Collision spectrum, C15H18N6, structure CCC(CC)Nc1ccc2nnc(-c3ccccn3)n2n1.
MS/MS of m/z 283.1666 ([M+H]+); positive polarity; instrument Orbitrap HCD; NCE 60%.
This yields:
54.034 100 C3H4N+
78.034 3 C5H4N+
80.049 4 C5H6N+
81.045 10
96.044 15
105.045 24
107.060 7
110.060 3
120.056 5
131.060 3
158.071 6
168.056 3
184.074 3
198.077 8 C10H8N5+
213.088 63 C10H9N6+
239.104 5 C12H11N6+
